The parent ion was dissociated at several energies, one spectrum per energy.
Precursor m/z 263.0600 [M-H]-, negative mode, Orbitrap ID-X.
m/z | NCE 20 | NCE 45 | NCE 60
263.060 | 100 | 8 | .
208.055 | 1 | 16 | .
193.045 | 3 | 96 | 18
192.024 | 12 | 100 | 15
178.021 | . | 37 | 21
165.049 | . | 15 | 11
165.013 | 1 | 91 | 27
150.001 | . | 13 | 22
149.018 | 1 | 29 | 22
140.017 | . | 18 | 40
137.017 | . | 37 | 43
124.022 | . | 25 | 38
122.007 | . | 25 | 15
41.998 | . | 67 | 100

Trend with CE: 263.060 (C11H11N4O2S-) dominant early, 41.998 (CNO-) dominant late.
1. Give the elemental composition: C11H12N4O2S
2. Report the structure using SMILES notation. NC(=O)CCNC(=O)c1ccc2nc(N)sc2c1
